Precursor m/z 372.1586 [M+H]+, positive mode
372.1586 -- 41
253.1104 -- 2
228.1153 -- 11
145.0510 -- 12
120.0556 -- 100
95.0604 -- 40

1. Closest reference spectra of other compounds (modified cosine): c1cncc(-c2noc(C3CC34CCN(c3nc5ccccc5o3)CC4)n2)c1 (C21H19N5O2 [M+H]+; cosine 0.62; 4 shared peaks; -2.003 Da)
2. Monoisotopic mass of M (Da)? 371.1513
3. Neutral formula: C19H22ClN5O
4. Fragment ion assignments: 145.0510 C7H5N4+; 120.0556 C6H6N3+; 95.0604 C5H7N2+
5. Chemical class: Phenol ethers
6. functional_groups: nitrile, guanidine, benzene ring, pyridine, aryl chloride
7. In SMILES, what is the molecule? N#CNC(=NCCCCCCOc1ccc(Cl)cc1)Nc1ccncc1
8. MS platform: Orbitrap ID-X
9. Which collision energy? 20% (normalized)
